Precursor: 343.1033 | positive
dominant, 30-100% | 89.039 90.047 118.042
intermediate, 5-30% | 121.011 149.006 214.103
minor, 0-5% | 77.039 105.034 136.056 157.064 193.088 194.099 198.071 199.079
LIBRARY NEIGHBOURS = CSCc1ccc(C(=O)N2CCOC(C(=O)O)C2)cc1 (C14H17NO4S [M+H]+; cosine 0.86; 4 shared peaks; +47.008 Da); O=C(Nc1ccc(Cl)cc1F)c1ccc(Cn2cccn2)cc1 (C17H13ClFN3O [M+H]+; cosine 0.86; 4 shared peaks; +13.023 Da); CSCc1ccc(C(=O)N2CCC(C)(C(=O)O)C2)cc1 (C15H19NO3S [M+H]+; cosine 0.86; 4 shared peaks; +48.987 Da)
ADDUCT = [M+H]+
FORMULA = C17H15FN4OS
FRAGMENTS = 214.103 C14H13FN+; 198.071 C13H9FN+; 149.006 C8H5OS+; 105.034 C7H5O+; 89.039 C7H5+
SMILES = Cc1ccc(NC(=O)c2ccc(CSc3nnc[nH]3)cc2)c(F)c1
INSTRUMENT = Bruker timsTOF Pro 2
COLLISION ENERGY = 60 eV
